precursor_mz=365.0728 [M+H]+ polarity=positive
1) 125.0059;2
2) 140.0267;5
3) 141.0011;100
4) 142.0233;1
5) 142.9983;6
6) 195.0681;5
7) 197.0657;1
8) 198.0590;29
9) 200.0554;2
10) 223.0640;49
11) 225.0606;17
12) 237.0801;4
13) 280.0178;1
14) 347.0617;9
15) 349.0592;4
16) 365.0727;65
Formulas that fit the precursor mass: C17H17ClN2O3S (+1.9 ppm), C15H14ClFN6S (-4.9 ppm), C14H21ClN2O3S2 (-7.4 ppm); 154 CHNOPSFCl formulas within 10 ppm
Identify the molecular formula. C17H17ClN2O3S
Identify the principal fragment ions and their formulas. 223.0640 C11H12ClN2O+; 198.0590 C9H12NO2S+; 141.0011 C6H5O2S+
Predicted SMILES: CN(Cc1csc(C(=O)O)c1)C1CCN(c2ccccc2Cl)C1=O
Instrument: Bruker timsTOF Pro 2
CE: 20 eV
CCS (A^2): 185.8
